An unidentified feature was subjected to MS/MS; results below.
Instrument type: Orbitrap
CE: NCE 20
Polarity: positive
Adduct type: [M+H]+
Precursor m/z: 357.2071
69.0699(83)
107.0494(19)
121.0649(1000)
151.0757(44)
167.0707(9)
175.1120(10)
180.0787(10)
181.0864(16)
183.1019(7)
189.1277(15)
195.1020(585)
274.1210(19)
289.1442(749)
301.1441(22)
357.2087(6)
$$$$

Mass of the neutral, [M+H]+ basis: 357.2071 - 1.0073 = 356.1998 Da
Neutral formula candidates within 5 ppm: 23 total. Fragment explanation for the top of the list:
C19H29FO5 -0.2 ppm, 69%
C15H28N6O2S +1.1 ppm, 76%
C22H28O4 +3.0 ppm, 100%
C20H30F2OS +3.6 ppm, 98%
Candidate C22H28O4 preferred (+3.0 ppm, RDBE 9); candidates such as C20H30F2OS achieve the same coverage only with more heteroatom kinds.
Major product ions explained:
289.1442 C17H21O4+, loss of isoprene (C5H8)
195.1020 C11H15O3+, loss of C11H14O
151.0757 C9H11O2+, loss of C13H18O2
121.0649 C8H9O+, loss of C14H20O3; methoxybenzyl
69.0699 C5H9+, loss of C17H20O4; prenyl cation
Spectrum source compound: COc1cc(CCc2ccc(OCC=C(C)C)cc2)cc(OC)c1OC, C22H28O4.
Compound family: Stilbenes
